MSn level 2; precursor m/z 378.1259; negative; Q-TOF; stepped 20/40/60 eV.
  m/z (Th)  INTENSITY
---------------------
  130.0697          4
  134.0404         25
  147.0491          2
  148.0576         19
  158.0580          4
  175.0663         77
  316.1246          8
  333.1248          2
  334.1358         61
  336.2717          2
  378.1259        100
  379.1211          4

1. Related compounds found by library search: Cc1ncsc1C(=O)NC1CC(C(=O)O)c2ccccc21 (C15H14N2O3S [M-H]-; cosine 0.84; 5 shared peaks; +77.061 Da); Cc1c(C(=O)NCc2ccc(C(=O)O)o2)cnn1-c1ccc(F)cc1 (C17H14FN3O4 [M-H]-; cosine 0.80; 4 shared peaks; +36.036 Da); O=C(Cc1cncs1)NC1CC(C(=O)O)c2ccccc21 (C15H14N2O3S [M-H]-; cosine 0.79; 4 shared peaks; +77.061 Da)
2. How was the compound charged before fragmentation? [M-H]-
3. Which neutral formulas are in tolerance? C21H18FN3O3 (-0.1 ppm), C18H25ClF3NS (-4.4 ppm), C15H23ClFN3O5 (+5.7 ppm), C10H26FN5O5S2 (-7.3 ppm), C21H18F5N (-7.3 ppm); 114 CHNOPSFCl formulas within 10 ppm
4. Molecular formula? C21H18FN3O3
5. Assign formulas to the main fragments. 334.1358 C20H17FN3O-, 316.1246 C20H15FN3-
6. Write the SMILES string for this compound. Cc1cc(F)ccc1-n1ccc(C(=O)N2Cc3ccccc3CC2C(=O)O)n1
